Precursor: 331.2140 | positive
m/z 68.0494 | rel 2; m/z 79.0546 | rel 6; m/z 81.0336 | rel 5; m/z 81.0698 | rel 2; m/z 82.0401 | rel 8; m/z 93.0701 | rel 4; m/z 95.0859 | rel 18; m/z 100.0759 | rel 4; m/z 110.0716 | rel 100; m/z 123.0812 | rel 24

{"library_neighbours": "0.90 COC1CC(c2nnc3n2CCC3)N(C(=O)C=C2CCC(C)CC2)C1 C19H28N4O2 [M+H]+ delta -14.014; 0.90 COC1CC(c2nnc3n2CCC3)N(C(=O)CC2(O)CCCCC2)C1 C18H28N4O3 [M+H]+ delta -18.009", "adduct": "[M+H]+", "formula": "C18H26N4O2", "fragments": "123.0812 C8H11O+; 110.0716 C5H8N3+; 95.0859 C7H11+; 82.0401 C3H4N3+; 79.0546 C6H7+", "smiles": "C1(c2nnc3n2CCC3)CC(OC)CN1C(=O)C=C1CCCCC1", "instrument": "Bruker timsTOF Pro 2", "collision_energy": "60 eV", "ccs": "186.0"}
